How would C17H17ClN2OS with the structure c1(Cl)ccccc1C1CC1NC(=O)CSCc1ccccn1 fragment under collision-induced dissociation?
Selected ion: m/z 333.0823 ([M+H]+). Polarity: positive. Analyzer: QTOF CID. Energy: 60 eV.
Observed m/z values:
+++ 30-100%: 92.0498 [C6H6N+] / 124.0222 [C6H6NS+]
++ 5-30%: 78.0341 [C5H4N+] / 80.0498 [C5H6N+] / 93.0574 [C6H7N+] / 115.0552 [C9H7+] / 116.0624 [C9H8+] / 122.0067 [C6H4NS+] / 138.0380 [C7H8NS+]
+ 0-5%: 65.0389 / 117.0616 [C5H11NS+]
CCS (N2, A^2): 177.1
